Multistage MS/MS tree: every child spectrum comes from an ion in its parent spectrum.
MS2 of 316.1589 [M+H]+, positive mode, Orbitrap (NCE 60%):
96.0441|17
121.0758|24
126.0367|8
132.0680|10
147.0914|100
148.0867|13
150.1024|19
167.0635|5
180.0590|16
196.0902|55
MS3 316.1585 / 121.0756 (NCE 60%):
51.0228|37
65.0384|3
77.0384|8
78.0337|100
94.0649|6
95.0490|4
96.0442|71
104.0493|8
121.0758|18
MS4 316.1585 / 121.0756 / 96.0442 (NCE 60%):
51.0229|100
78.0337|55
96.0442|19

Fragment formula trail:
C16H22N5S+, minus C9H13N3S gives C7H9N2+
- Which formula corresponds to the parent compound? C16H21N5S
- SMILES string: CSc1nc(C)c(C)c(N2CCN(c3ccccn3)CC2)n1
